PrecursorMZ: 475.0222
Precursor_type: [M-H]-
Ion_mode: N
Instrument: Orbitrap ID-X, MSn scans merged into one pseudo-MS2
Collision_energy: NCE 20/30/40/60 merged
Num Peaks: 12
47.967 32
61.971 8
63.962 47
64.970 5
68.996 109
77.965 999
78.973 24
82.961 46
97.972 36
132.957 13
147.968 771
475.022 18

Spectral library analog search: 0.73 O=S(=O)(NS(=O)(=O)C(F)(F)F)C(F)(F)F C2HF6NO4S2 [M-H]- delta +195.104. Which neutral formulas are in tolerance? C20H18ClN4O2PS2 (-0.5 ppm), C16H14F6N2O4S2 (-0.9 ppm), C15H19ClF2N2O7S2 (+0.9 ppm), C20H10ClN8O3P (-1.5 ppm), C14H14FN6O8PS (-4.4 ppm); 257 CHNOPSFCl formulas within 5 ppm. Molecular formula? C16H14F6N2O4S2. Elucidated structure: O=S(=O)(NC(c1ccccc1)C(NS(=O)(=O)C(F)(F)F)c1ccccc1)C(F)(F)F.
